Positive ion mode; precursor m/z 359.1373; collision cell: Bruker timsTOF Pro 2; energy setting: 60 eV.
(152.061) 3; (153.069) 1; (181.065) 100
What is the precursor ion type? [M+Na]+. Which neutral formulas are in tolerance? C20H20N2O3 (+2.0 ppm), C13H17FN8O2 (+6.6 ppm), C7H20ClF3N10 (-9.6 ppm); 52 CHNOPSFCl formulas within 10 ppm. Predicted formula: C20H20N2O3. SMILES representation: C1CCN(CCC(=O)NC2c3ccccc3Oc3ccccc32)C1=O.
